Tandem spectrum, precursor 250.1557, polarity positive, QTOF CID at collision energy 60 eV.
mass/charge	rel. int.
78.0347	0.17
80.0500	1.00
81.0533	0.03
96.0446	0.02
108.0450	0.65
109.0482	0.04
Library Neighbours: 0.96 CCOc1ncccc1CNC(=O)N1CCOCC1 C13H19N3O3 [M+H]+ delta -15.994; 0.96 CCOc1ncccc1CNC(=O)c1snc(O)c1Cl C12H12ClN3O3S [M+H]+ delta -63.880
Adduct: [M+H]+
Candidate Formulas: C10H20FN3O3 (-1.8 ppm), C13H19N3O2 (+2.8 ppm), C11H24NO3P (-3.8 ppm), C12H24ClNO2 (-4.5 ppm), C8H20ClN7 (+6.2 ppm)
Formula: C13H19N3O2
Fragments: 108.0450 C6H6NO+; 80.0500 C5H6N+; 78.0347 C5H4N+
Smiles: CC(C)Oc1ncccc1CNC(=O)N1CCC1
